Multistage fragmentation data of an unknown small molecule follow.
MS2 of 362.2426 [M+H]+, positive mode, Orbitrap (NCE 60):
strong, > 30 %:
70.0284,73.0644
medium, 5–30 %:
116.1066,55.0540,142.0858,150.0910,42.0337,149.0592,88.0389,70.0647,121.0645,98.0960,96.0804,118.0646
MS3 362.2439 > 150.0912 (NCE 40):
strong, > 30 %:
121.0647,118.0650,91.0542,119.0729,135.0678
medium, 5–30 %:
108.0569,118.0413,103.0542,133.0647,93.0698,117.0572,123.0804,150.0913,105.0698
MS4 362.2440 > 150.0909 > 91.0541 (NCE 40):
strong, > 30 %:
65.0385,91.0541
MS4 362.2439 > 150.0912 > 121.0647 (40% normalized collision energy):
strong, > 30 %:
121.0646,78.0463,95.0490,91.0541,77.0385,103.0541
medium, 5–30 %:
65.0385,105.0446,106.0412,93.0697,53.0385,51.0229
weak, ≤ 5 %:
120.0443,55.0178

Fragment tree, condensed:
C20H32N3O3+ -(C11H20N2O2)-> C9H12NO+ -(C2H5NO)-> C7H7+
C20H32N3O3+ -(C11H20N2O2)-> C9H12NO+ -(CH3N)-> C8H9O+
FORMULA	C20H31N3O3
SMILES	COc1ccc(C(CNC(=O)N2CCOC(C)(C)C2)N2CCCC2)cc1
